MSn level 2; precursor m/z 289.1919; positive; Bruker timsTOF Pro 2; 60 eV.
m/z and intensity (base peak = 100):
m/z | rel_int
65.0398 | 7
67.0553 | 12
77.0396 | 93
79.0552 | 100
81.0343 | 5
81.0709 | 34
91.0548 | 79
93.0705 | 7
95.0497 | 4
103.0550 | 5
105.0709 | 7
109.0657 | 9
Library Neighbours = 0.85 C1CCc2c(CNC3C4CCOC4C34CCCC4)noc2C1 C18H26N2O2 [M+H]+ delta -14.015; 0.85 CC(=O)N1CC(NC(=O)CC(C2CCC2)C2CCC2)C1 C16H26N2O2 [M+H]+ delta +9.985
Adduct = [M+H]+
Formula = C17H24N2O2
Fragments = 91.0548 C7H7+; 79.0552 C6H7+; 77.0396 C6H5+
Smiles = C1CCc2c(CNC3C4CCOC4C34CCC4)noc2C1
